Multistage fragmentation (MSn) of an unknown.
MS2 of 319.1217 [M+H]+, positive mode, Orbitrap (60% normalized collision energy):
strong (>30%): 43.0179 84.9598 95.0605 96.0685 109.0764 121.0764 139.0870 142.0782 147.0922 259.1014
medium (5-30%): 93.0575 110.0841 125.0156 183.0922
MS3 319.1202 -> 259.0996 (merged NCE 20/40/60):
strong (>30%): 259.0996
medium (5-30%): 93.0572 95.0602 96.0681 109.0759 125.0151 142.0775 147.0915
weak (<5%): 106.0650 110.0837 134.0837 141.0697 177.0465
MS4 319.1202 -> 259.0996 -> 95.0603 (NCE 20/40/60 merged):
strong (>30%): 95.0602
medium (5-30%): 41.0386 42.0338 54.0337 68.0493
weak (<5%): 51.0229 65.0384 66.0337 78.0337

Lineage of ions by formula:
C17H20ClN2O2+ -(C2H4O2)-> C15H16ClN2+ -(C10H9Cl)-> C5H7N2+
Neutral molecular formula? C17H19ClN2O2. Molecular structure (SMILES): CC(=O)C1C(c2ccc(Cl)cc2)c2c(n[nH]c2C)CC1(C)O. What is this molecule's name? 1-[4-(4-chlorophenyl)-6-hydroxy-3,6-dimethyl-4,5,6,7-tetrahydro-2H-indazol-5-yl]ethanone.
